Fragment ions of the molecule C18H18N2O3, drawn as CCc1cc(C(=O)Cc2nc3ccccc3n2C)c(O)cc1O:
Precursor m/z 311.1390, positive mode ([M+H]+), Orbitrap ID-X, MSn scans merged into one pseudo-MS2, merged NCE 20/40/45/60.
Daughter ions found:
311.1387 804 C18H19N2O3+
173.0708 524 C10H9N2O+
165.0545 643 C9H9O3+
147.0914 999 C9H11N2+
145.0758 240 C9H9N2+
132.0680 191 C8H8N2+
131.0602 137 C8H7N2+
106.0650 127
